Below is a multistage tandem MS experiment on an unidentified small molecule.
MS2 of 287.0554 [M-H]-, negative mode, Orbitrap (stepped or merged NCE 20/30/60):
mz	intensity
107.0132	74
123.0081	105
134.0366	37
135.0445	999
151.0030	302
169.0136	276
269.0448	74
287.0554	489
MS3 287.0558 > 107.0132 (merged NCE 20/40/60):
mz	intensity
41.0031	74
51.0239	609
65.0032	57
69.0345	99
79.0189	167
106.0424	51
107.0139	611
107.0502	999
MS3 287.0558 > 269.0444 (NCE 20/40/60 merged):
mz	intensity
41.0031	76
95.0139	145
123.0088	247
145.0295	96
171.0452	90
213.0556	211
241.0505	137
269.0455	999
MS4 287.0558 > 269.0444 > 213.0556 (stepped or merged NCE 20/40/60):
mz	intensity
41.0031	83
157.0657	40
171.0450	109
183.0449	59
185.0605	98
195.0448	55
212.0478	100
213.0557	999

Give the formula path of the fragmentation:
C15H11O6- -(C9H8O4)-> C6H3O2-
C15H11O6- -(H2O)-> C15H9O5- -(C2O2)-> C13H9O3-
1. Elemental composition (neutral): C15H12O6
2. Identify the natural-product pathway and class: Shikimates and Phenylpropanoids / Flavonoids / Flavanones
3. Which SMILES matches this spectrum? c1(O)ccc(C2CC(=O)c3ccc(O)c(O)c3O2)cc1O
4. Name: Isookanin
5. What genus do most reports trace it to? Acacia
